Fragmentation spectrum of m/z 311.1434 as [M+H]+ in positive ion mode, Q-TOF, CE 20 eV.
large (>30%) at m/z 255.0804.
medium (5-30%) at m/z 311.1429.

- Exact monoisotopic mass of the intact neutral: 310.1351
- Determine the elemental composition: C15H22N2O3S
- Deduced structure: CC1CCCN(C(=O)c2cncs2)C1C(=O)OC(C)(C)C
